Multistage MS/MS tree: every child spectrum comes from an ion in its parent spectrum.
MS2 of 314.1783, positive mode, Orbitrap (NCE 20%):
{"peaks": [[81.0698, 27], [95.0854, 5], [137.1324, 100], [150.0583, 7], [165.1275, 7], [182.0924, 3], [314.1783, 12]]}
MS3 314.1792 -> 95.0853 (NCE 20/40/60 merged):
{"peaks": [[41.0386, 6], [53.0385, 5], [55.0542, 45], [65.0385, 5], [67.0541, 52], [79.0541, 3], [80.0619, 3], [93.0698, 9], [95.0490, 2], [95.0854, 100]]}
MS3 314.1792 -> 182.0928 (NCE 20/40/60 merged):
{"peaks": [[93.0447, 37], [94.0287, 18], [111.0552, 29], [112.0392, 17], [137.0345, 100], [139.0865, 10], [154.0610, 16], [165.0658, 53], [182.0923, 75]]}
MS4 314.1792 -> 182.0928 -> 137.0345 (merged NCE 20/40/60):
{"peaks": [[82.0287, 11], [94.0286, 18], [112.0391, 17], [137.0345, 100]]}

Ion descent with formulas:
C16H28NO3S+ -(C9H17NO3S)-> C7H11+
Question: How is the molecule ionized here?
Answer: [M+H]+
Question: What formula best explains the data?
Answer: C16H27NO3S
Question: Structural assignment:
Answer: O=C(NC1CCS(=O)(=O)CC1)C1CCC2CCCCC2C1
